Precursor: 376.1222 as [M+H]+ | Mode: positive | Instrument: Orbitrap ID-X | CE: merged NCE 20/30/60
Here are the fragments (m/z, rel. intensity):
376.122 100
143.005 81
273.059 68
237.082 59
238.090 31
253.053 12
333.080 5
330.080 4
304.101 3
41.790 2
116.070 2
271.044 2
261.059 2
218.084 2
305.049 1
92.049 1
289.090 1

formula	C19H19ClFN3O2
smiles	CCOC(=O)N(C)Cc1nc2ccccc2n1Cc1c(F)cccc1Cl
